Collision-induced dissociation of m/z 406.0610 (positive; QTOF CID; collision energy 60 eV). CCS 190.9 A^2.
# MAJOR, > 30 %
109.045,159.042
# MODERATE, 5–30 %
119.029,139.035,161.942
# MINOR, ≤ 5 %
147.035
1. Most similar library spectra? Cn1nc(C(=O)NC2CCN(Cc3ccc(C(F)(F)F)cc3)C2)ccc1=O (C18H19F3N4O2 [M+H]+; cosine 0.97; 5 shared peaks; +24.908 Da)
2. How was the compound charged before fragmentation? [M+H]+
3. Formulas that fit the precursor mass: C10H10F6N7O2P (-0.1 ppm), C16H15ClF3N3O2S (+2.9 ppm), C11H16FNO14 (-4.3 ppm), C12H20FNO9S2 (-6.5 ppm), C15H13FN7O2PS (-8.9 ppm); 223 CHNOPSFCl formulas within 10 ppm
4. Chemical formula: C16H15ClF3N3O2S
5. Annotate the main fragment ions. 161.942 C4HClNO2S+; 159.042 C8H6F3+; 139.035 C8H5F2+; 119.029 C8H4F+
6. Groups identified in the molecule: amide, tertiary amine, benzene ring, pyrrolidine, trifluoromethyl, aryl chloride
7. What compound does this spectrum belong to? 4-chloro-3-hydroxy-N-(1-{[4-(trifluoromethyl)phenyl]methyl}pyrrolidin-3-yl)-1,2-thiazole-5-carboxamide
8. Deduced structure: O=C(NC1CCN(Cc2ccc(C(F)(F)F)cc2)C1)c1snc(O)c1Cl
